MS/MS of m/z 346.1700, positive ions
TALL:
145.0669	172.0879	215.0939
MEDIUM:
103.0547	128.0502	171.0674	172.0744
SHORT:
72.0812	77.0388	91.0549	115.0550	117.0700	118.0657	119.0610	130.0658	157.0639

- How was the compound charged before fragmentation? [M+H]+
- What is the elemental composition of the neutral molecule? C17H23N5OS
- Identify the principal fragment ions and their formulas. 215.0939 C11H11N4O+; 172.0879 C10H10N3+; 172.0744 C11H10NO+; 171.0674 C9H7N4+; 128.0502 C9H6N+; 103.0547 C8H7+; 77.0388 C6H5+; 72.0812 C4H10N+
- What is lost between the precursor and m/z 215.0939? C6H13NS
- Structure, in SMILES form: CC(NC(=O)N1CCSC(C)(C)C1)c1cccc(-n2cncn2)c1
- Instrument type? Bruker timsTOF Pro 2
- Collision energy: 60 eV
- Collision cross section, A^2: 189.0
